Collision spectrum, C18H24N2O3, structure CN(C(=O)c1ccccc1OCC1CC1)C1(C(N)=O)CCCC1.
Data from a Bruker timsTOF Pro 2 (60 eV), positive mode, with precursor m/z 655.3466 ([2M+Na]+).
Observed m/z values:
{"ions": [[165.100, 12, "C7H14N2NaO+"], [197.059, 4, "C13H9O2+"], [215.067, 3], [285.122, 3, "C14H18N2NaO3+"], [339.168, 100, "C18H24N2NaO3+"]]}
Collision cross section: 245.6
